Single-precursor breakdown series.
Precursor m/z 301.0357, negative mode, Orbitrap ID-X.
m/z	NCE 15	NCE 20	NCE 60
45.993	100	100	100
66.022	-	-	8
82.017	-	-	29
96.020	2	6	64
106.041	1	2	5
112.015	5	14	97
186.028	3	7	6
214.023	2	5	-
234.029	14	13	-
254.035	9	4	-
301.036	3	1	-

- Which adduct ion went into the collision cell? [M-H]-
- Which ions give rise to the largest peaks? 234.029 C8H4F4N3O-; 112.015 C3H2N3O2-; 96.020 C3H2N3O-; 82.017 C3H2N2O-; 45.993 NO2-
- Formula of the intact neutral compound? C8H7F5N4O3
- Title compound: EF-5
- Write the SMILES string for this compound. O=C(Cn1ccnc1[N+](=O)[O-])NCC(F)(F)C(F)(F)F
